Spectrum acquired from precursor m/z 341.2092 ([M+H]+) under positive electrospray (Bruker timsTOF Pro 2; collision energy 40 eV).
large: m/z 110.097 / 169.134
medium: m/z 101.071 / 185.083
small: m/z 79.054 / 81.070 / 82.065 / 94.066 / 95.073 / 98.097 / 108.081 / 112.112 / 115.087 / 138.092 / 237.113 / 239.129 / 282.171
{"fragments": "185.083 C10H9N4+, 169.134 C9H17N2O+, 110.097 C7H12N+, 101.071 C4H9N2O+, 82.065 C5H8N+", "formula": "C18H24N6O", "rdbe": "10", "groups": "amide; tertiary amine; aniline nitrogen; nitrile; pyridine; piperidine; imidazole", "smiles": "CNC(=O)CN1CCC(CN(C)c2nc3ccccn3c2C#N)CC1"}
